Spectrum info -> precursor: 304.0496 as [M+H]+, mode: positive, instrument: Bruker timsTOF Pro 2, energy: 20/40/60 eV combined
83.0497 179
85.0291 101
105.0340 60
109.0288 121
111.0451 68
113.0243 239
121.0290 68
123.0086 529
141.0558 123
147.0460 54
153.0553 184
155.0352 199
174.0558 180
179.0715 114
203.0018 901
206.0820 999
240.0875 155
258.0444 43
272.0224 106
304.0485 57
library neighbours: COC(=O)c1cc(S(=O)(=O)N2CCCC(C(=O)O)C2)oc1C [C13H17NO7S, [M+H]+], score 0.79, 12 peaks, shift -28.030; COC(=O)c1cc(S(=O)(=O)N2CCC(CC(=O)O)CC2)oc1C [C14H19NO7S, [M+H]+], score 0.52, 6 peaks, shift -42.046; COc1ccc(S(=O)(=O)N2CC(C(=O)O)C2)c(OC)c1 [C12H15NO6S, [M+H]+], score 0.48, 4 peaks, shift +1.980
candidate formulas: C8H14FNO8S (-0.3 ppm), C11H13NO7S (+3.5 ppm), C11H14Cl2F3NO (+6.2 ppm), C12H6FN5O4 (+6.4 ppm); 57 CHNOPSFCl formulas within 10 ppm
formula: C11H13NO7S
name: 1-{[4-(methoxycarbonyl)-5-methylfuran-2-yl]sulfonyl}azetidine-3-carboxylic acid
smiles: COC(=O)c1cc(S(=O)(=O)N2CC(C(=O)O)C2)oc1C
